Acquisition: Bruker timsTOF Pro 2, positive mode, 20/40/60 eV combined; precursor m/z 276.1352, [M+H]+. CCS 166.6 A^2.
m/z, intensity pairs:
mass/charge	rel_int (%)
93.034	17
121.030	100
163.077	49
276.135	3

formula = C14H17N3O3
smiles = CCc1nonc1NC(=O)c1ccc(OC(C)C)cc1
